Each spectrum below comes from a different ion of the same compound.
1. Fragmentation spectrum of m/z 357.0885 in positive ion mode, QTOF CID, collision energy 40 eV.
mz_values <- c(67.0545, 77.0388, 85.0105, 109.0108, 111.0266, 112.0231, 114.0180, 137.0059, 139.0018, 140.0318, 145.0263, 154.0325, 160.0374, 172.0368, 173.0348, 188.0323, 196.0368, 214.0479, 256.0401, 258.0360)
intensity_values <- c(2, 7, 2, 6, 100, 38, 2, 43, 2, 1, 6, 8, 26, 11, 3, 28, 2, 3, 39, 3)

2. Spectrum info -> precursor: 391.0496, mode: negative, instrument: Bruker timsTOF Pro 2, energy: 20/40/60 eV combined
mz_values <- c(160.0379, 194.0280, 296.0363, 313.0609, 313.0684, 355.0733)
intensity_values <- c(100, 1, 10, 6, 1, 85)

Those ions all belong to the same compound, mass 356.0812 from 357.0885 as [M+H]+, 356.0802 from 391.0496 as [M+Cl]-.
formula	C16H15F3N2O2S
fragments	from the [M+H]+ precursor, 188.0323 C8H5F3NO+, 172.0368 C8H5F3N+, 160.0374 C7H5F3N+, 137.0059 C7H5OS+, 111.0266 C6H7S+
smiles	CC(=O)NC(CC(=O)Nc1cccc(C(F)(F)F)c1)c1cccs1
name	3-acetamido-3-(thiophen-2-yl)-N-[3-(trifluoromethyl)phenyl]propanamide
